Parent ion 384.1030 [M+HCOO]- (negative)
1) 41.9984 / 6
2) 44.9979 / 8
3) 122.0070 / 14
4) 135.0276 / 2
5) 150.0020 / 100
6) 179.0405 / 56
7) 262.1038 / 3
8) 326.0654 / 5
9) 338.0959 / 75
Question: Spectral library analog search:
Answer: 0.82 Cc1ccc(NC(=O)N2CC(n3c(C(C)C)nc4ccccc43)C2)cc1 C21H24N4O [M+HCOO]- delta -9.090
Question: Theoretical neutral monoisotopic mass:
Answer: 339.1041
Question: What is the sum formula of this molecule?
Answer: C18H17N3O2S
Question: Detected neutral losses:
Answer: CH2O2 (formic acid from the adduct) to 338.0959
Question: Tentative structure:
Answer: CCC(=O)Nc1ccc(SCc2nnc(-c3ccccc3)o2)cc1
Question: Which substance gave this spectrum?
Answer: N-(4-{[(5-PHENYL-1,3,4-OXADIAZOL-2-YL)METHYL]SULFANYL}PHENYL)PROPANAMIDE
Question: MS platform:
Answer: Orbitrap ID-X, MSn scans merged into one pseudo-MS2
Question: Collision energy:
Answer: NCE 15/20/40/60 merged
